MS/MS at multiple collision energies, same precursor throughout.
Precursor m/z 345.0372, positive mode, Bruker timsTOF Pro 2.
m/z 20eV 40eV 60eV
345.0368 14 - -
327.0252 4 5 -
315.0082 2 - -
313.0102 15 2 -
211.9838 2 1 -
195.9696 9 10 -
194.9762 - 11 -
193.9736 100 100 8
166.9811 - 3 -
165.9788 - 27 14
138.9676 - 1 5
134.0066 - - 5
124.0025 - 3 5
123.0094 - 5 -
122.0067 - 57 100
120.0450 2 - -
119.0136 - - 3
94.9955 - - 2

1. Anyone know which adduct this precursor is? [M+H]+
2. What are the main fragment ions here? 313.0102 C15H9N2O2S2+; 193.9736 C8H4NOS2+; 165.9788 C7H4NS2+
3. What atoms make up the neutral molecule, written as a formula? C16H12N2O3S2
4. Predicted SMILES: COC(=O)c1cccc(NC(=O)c2csc(-c3cccs3)n2)c1
